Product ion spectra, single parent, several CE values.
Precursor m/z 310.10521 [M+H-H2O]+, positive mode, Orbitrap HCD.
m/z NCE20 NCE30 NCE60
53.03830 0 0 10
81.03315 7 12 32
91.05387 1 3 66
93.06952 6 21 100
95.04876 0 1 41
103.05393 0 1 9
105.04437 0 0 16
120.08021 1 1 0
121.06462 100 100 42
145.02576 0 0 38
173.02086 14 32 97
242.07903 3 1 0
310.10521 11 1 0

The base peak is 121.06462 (C8H9O+) when the collision energy is low and 93.06952 (C7H9+) when it is high.
{"fragments": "173.02086 C8H4F3O+; 145.02576 C7H4F3+; 121.06462 C8H9O+; 95.04876 C6H7O+; 93.06952 C7H9+; 91.05387 C7H7+; 81.03315 C5H5O+; 53.03830 C4H5+", "formula": "C16H16F3NO3", "smiles": "CC(O)(CNC(=O)c1ccccc1C(F)(F)F)Cc1ccco1"}
